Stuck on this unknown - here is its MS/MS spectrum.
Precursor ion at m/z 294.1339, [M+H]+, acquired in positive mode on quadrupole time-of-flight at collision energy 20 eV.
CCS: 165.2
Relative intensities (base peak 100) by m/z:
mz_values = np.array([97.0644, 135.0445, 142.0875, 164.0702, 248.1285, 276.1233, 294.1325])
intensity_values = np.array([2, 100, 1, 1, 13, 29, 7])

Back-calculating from [M+H]+, 294.1339 - 1.0073 yields a neutral mass of 293.1266 Da.
Within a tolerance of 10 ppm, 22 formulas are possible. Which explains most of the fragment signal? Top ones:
C15H19NO5 +1.0 ppm, 100%
C8H17ClFN9 -4.5 ppm, 71%
C6H18F3N7OS +7.0 ppm, 89%
C13H16FN5O2 -7.4 ppm, 80%
C14H20N3O2P -9.2 ppm, 71%
Discriminating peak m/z 248.1285: C15H19NO5 explains as C14H18NO3+; C6H18F3N7OS has no candidate.
Top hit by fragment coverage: C15H19NO5 [+1.0 ppm, RDBE 7]
Top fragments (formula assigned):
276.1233 C15H18NO4+, loss of water (H2O)
248.1285 C14H18NO3+, loss of formic acid (or H2O + CO) (CH2O2)
135.0445 C8H7O2+, loss of C7H13NO3; methylenedioxybenzyl or methoxybenzoyl
Confirmed: COc1ccccc1C(=O)NCC1(C(=O)O)CCOCC1 (C15H19NO5).
